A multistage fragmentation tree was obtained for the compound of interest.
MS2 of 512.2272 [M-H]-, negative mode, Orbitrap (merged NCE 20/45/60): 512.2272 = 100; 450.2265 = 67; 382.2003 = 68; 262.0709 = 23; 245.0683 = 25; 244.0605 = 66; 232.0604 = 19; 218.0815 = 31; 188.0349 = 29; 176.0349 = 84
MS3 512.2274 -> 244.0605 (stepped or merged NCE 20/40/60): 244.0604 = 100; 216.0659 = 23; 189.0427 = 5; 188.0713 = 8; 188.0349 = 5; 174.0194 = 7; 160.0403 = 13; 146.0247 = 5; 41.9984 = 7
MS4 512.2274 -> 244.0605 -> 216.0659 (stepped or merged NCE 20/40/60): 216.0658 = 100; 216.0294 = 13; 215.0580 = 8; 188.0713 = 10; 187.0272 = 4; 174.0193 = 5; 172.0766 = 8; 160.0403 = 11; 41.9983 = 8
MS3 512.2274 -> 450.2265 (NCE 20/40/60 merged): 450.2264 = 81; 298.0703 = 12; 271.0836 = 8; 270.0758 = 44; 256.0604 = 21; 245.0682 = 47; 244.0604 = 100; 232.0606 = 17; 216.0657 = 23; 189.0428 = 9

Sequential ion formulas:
C28H34NO8- -(C15H24O4)-> C13H10NO4- -(CO)-> C12H10NO3-
C28H34NO8- -(CH2O3)-> C27H32NO5-
1. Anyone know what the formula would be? C28H35NO8
2. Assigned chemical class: Carboxylic acids and derivatives / Amino acids, peptides, and analogues
3. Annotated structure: CC(C)=CCCC1(C)Oc2cc3c(c4c2C2C(O4)C(C)(O)CCC21)CN(C(CCC(=O)O)C(=O)O)C3=O
